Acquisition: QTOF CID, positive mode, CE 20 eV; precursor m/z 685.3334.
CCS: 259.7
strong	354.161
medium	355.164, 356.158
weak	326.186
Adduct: [2M+Na]+
Formula: C18H25N3OS
Precursor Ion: C36H50N6NaO2S2+
Fragments: 354.161 C18H25N3NaOS+
Rdbe: 8
